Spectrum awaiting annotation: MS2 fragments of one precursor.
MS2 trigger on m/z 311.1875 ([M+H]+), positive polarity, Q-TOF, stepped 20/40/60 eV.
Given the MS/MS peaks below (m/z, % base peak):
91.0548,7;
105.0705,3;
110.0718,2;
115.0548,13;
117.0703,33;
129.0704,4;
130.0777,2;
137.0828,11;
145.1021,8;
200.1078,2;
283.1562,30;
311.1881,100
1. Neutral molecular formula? C18H22N4O
2. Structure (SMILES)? Cc1cccc(C2(C(=O)N3CCn4c(C)nnc4C3)CCC2)c1
